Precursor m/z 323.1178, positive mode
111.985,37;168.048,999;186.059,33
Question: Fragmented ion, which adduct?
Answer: [M+H]+
Question: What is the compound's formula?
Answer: C14H18N4O3S
Question: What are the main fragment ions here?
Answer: 168.048 C8H10NOS+; 111.985 C4H2NOS+
Question: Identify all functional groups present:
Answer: amide, morpholine, thiazole
Question: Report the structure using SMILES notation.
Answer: s1cc(C(=O)N2CCOCC2c2ncon2)nc1C(C)(C)C
Question: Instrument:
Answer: Bruker timsTOF Pro 2
Question: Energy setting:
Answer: 40 eV
Question: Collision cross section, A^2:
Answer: 173.6
